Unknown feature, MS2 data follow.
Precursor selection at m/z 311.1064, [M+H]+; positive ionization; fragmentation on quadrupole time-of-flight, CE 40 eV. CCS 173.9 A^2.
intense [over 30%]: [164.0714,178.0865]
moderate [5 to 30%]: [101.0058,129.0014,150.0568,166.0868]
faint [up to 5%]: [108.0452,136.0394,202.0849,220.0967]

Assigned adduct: [M+H]+. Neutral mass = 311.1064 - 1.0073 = 310.0991 Da.
Mass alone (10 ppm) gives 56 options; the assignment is C14H18N2O4S, error +1.3 ppm, RDBE 7.
Assign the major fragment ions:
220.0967 C12H14NO3+, loss of C2H5NOS
202.0849 C12H12NO2+, loss of C2H7NO2S
178.0865 C10H12NO2+, loss of C4H7NO2S
166.0868 C9H12NO2+, loss of C5H7NO2S
164.0714 C9H10NO2+, loss of C5H9NO2S
136.0394 C7H6NO2+, loss of C7H13NO2S
129.0014 C5H5O2S+, loss of C9H14N2O2
101.0058 C4H5OS+, loss of C10H14N2O3
Fragment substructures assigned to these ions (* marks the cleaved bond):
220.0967 *CCC(=O)Nc1ccc2c(c1)OCCCO2
166.0868 *Nc1ccc2c(c1)OCCCO2
164.0714 *Nc1ccc2c(c1)OCCCO2
129.0014 *C(=O)CCSCC(*)=O
All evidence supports C14H18N2O4S with the connectivity NC(=O)CSCCC(=O)Nc1ccc2c(c1)OCCCO2.
